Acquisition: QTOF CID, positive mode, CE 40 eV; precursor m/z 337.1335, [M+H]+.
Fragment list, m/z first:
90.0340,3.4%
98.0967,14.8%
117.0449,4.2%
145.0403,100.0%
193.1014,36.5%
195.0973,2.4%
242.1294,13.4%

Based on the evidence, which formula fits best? C15H20N4O3S. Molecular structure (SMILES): CS(=O)(=O)NCC1CCCCN1C(=O)c1n[nH]c2ccccc12.
